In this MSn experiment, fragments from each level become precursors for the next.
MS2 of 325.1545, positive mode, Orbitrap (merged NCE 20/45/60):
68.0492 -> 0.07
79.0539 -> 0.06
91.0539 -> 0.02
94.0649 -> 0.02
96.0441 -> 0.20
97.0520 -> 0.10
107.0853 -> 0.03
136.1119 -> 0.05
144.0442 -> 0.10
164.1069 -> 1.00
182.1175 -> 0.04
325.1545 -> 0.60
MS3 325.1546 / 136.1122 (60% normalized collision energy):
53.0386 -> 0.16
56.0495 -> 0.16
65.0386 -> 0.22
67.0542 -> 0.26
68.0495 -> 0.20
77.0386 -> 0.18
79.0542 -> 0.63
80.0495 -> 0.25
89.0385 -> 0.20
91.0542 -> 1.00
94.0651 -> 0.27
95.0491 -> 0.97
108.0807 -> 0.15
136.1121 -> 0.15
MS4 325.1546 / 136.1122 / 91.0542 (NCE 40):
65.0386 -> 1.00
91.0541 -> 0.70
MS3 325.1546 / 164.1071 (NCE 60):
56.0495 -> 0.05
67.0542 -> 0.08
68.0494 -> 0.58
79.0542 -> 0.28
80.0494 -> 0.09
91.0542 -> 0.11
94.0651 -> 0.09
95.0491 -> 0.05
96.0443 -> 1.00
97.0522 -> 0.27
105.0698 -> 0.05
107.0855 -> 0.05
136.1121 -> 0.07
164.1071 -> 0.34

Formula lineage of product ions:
C19H21N2O3+, minus C10H7NO3 gives C9H14N+, minus C2H7N gives C7H7+
C19H21N2O3+, minus C9H7NO2 gives C10H14NO+
Which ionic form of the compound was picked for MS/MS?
[M+H]+
Deduce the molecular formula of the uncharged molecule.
C19H20N2O3
Which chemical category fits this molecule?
Organoheterocyclic compounds > Indoles and derivatives > Indolecarboxylic acids and derivatives
Any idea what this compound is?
dolasetron
Any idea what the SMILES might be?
O=C(OC1CC2CC3CC(C1)N2CC3=O)c1c[nH]c2ccccc12
